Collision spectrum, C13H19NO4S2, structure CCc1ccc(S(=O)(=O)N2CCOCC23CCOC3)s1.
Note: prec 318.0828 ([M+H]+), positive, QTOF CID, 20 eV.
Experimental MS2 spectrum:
83.050 1000
98.060 74
126.092 191
174.989 490
218.031 586
248.041 55
290.052 58
318.083 118
CCS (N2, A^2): 164.5
